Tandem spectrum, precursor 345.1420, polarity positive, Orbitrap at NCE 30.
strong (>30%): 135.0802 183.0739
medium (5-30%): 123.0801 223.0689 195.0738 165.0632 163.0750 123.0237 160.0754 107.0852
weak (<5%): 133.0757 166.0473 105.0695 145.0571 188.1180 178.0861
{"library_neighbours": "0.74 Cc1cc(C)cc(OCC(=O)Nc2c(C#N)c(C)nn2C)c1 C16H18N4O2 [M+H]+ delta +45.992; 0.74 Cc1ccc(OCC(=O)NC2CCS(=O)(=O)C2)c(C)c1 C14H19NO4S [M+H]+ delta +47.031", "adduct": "[M+H]+", "formula": "C16H19F3N2O3", "precursor_ion": "C16H20F3N2O3+", "fragments": "223.0689 C8H10F3N2O2+, 195.0738 C7H10F3N2O+, 183.0739 C6H10F3N2O+, 135.0802 C9H11O+, 123.0801 C8H11O+", "smiles": "CCC1=NN(C(=O)COc2cc(C)cc(C)c2)C(O)(C(F)(F)F)C1"}
